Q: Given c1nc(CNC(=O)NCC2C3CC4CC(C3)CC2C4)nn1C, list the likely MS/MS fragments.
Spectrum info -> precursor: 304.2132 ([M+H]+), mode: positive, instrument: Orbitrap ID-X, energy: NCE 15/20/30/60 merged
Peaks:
* 69.0444 8 (C3H5N2+)
* 96.0553 16 (C4H6N3+)
* 113.0818 100 (C4H9N4+)
* 114.0659 64
* 149.1323 3 (C11H17+)
* 188.1069 2 (C12H14NO+)
* 304.2134 14 (C16H26N5O+)
